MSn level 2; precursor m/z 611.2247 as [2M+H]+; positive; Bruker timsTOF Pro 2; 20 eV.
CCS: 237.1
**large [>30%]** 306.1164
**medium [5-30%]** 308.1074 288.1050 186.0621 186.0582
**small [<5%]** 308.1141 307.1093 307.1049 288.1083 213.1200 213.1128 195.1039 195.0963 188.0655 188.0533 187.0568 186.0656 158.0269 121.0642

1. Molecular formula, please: C16H19NO3S
2. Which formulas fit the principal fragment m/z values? 306.1164 C16H20NO3S+, 288.1050 C16H18NO2S+, 186.0582 C8H12NO2S+, 121.0642 C8H9O+
3. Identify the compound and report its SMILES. CCS(=O)(=O)c1ccc(NCc2ccccc2CO)cc1
